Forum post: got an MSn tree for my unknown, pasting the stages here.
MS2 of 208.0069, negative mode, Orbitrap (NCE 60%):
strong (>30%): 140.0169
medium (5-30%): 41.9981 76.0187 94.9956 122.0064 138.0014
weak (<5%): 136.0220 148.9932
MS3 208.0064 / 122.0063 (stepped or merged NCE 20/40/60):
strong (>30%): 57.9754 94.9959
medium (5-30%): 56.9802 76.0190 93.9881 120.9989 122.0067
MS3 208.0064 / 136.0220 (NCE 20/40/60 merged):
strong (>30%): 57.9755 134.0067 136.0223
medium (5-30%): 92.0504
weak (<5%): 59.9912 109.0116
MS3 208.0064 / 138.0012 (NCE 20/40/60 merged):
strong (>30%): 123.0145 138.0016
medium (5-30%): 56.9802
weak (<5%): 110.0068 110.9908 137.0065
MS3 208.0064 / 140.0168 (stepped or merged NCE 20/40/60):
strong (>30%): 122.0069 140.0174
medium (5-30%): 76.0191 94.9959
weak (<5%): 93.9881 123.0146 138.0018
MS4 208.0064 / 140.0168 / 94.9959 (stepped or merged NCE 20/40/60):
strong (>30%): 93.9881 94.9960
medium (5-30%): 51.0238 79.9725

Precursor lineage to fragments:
C9H6NO3S-, minus C3H2O3 gives C6H4NS-
C9H6NO3S-, minus C2O3 gives C7H6NS-
C9H6NO3S-, minus C3H2O2 gives C6H4NOS-
C9H6NO3S-, minus C3O2 gives C6H6NOS-, minus CH3NO gives C5H3S-
What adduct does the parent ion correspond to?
[M-H]-
Neutral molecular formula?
C9H7NO3S
Common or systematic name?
3-oxo-3,4-dihydro-2H-1,4-benzothiazine-7-carboxylic acid
Structure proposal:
O=C1CSc2cc(C(=O)O)ccc2N1
